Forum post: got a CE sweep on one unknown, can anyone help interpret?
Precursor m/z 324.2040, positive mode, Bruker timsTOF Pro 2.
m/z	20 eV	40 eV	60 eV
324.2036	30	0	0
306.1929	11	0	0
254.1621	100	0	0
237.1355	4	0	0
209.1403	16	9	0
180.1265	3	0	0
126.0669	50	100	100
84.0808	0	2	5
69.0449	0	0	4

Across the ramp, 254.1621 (C11H20N5O2+) is the base peak at the low end and 126.0669 (C5H8N3O+) at the high end.
{"adduct": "[M+H]+", "formula": "C15H25N5O3", "name": "N-{1-[(1,4-dimethyl-5-oxo-4,5-dihydro-1H-1,2,4-triazol-3-yl)methyl]-2-oxoazepan-3-yl}-2-methylpropanamide", "smiles": "CC(C)C(=O)NC1CCCCN(Cc2nn(C)c(=O)n2C)C1=O"}
